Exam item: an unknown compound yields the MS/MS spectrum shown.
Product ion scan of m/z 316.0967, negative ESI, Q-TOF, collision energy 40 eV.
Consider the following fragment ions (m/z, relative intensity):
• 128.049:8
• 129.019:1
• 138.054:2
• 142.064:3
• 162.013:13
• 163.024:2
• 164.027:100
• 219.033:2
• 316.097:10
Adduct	[M-H]-
Formula	C15H16ClN5O
Smiles	c1(C)nnc(CNC(=O)Cc2c[nH]c3cc(Cl)ccc23)n1C
